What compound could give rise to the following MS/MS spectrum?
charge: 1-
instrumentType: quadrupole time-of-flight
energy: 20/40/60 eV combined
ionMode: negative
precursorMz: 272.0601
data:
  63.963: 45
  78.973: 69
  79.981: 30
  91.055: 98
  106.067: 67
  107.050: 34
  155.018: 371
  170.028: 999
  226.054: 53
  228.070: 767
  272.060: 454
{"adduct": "[M-H]-", "formula": "C11H15NO5S", "name": "3-[(2-hydroxypropyl)sulfamoyl]-4-methylbenzoic acid", "smiles": "c1c(C(=O)O)ccc(C)c1S(=O)(=O)NCC(C)O"}
